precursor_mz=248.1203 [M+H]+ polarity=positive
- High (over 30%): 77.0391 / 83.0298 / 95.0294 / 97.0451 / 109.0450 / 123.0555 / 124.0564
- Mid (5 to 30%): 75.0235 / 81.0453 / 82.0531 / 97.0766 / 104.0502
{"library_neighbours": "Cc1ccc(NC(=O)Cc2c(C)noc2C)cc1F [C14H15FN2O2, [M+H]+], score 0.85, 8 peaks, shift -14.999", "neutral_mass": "247.1121", "formula": "C13H14FN3O", "smiles": "Cc1cc(C(=O)Nc2ccc(C)c(F)c2)n(C)n1", "instrument": "Bruker timsTOF Pro 2", "collision_energy": "60 eV"}
